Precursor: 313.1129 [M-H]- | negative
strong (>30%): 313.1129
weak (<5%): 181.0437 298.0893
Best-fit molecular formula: C16H18N4OS. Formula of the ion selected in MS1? C16H17N4OS-. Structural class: Organoheterocyclic compounds > Benzimidazoles. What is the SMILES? CCCc1cc(=O)nc(SCc2nc3ccccc3n2C)[nH]1. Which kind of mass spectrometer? Orbitrap ID-X. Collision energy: NCE 20.
